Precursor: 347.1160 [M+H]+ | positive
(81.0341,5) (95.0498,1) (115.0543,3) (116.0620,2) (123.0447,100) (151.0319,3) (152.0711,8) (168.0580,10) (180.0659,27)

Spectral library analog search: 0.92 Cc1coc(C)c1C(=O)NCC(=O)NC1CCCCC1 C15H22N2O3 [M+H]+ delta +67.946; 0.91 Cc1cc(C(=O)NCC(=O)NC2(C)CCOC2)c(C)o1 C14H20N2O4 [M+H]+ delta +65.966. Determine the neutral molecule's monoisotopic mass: 346.1084. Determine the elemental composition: C18H19ClN2O3. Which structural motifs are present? amide; benzene ring; furan; aryl chloride. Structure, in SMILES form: Cc1cc(C(=O)NCC(=O)NC2(c3ccc(Cl)cc3)CC2)c(C)o1. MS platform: Bruker timsTOF Pro 2. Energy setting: stepped 20/40/60 eV. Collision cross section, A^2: 188.7.
